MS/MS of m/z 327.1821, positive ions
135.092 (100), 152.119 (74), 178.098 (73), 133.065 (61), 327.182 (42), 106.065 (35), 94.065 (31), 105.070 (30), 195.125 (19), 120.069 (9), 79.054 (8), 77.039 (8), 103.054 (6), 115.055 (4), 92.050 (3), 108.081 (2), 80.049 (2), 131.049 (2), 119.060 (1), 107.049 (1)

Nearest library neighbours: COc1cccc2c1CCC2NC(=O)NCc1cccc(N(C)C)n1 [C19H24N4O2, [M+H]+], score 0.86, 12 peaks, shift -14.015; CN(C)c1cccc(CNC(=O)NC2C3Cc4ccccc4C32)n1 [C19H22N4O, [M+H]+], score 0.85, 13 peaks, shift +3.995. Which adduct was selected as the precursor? [M+H]+. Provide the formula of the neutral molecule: C18H22N4O2. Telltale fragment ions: 77.039 = phenyl. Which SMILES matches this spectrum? CN(C)c1cccc(CNC(=O)NC2CCc3c(O)cccc32)n1. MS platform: Bruker timsTOF Pro 2. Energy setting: 20/40/60 eV combined. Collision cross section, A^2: 180.6.
